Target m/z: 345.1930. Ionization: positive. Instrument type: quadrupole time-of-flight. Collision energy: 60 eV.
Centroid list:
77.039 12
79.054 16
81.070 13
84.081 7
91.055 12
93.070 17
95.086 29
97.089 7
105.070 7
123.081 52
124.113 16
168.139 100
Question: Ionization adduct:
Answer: [M+H]+
Question: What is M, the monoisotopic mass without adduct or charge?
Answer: 344.1848
Question: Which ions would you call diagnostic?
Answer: 84.081 = tetrahydropyridinium (piperidine type); 77.039 = phenyl
Question: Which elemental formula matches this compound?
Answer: C18H24N4O3
Question: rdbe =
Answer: 9
Question: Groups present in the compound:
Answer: amide, tertiary amine, benzene ring, piperidine, imidazole
Question: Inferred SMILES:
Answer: O=C(CN1CCCC2(CCOCC2)C1)Nc1ccc2[nH]c(=O)[nH]c2c1
